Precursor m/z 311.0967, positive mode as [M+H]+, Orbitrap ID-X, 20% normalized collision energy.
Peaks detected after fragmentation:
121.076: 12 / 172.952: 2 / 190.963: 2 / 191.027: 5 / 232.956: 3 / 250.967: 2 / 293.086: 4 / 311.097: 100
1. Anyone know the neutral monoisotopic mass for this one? 310.0888
2. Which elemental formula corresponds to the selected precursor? C16H15N4OS+
3. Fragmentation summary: 293.086 C16H13N4S+; 191.027 C9H7N2OS+; 121.076 C7H9N2+
4. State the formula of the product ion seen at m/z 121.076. C7H9N2+
5. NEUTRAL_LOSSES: H2O (water) to 293.086
6. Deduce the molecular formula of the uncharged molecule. C16H14N4OS
7. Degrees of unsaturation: 12
8. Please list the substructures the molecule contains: amide; benzene ring; thiazole
9. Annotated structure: Cc1nc2cc(NC(=O)c3cc4c(nn3)CCC4)ccc2s1
